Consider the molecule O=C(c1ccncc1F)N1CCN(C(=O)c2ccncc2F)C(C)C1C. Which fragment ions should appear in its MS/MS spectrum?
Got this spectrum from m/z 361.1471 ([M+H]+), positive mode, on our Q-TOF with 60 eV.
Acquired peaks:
76.0182 0.078
78.0339 0.043
96.0246 0.429
97.0321 0.158
98.0404 1.000
119.0610 0.071
124.0198 0.769
166.1229 0.041
167.0624 0.053
193.0779 0.040
